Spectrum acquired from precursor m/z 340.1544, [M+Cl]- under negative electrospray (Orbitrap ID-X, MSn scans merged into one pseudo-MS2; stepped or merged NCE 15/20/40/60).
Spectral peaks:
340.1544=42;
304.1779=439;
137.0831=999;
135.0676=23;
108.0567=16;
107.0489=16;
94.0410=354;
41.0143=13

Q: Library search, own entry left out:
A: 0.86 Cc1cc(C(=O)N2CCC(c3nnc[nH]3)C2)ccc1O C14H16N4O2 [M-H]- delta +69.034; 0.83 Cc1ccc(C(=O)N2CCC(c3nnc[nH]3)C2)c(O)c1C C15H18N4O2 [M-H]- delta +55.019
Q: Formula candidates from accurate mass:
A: C15H23N5O2 (-0.6 ppm), C10H24ClN9 (+2.2 ppm), C10H23F4N5O (+3.7 ppm), C14H27NO6 (+3.8 ppm), C12H24FN5O3 (-4.3 ppm); 6 CHNOPSFCl formulas within 5 ppm
Q: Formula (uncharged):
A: C15H23N5O2
Q: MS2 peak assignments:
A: 304.1779 C15H22N5O2-, 137.0831 C6H9N4-, 94.0410 C4H4N3-
Q: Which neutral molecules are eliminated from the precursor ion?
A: ClH (hydrogen chloride) to 304.1779
Q: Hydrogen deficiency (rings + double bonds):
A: 7
Q: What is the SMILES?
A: CC(=O)NC1(C(=O)N2CCC(c3ncn[nH]3)C2)CCCCC1
